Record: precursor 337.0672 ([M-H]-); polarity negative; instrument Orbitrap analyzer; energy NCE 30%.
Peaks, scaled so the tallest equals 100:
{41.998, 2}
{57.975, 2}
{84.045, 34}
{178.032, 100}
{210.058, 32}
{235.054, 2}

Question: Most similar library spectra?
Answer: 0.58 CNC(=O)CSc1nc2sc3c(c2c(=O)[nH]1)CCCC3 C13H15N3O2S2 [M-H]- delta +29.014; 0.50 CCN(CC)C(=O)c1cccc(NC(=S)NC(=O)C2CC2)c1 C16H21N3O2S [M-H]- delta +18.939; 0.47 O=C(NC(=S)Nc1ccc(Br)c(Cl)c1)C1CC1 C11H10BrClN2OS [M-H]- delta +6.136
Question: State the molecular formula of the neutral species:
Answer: C15H18N2O3S2
Question: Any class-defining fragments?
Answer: 41.998 = cyanate
Question: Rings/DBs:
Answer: 8
Question: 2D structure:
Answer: COC(=O)c1c(NC(=S)NC(=O)C2CC2)sc2c1CCCC2
